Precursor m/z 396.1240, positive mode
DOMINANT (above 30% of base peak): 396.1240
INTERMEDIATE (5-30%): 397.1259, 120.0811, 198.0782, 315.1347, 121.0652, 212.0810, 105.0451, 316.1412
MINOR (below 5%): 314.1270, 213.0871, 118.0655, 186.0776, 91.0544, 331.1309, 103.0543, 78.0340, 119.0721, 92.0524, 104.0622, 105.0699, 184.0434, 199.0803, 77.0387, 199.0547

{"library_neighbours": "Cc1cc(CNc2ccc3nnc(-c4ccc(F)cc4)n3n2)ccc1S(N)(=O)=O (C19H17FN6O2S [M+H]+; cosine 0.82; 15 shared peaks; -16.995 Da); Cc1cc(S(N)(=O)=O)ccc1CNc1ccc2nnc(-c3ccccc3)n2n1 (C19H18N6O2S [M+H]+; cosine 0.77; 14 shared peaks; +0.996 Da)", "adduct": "[M+H]+", "formula": "C18H17N7O2S", "fragments": "315.1347 C18H15N6+, 198.0782 C10H8N5+, 120.0811 C8H10N+", "diagnostic_ions": "91.0544 = benzyl/tropylium", "groups": "sulfonamide, benzene ring, pyridine", "smiles": "Cc1cc(CNc2ccc3nnc(-c4ccccn4)n3n2)ccc1S(N)(=O)=O", "instrument": "Bruker timsTOF Pro 2", "collision_energy": "stepped 20/40/60 eV", "ccs": "186.8"}
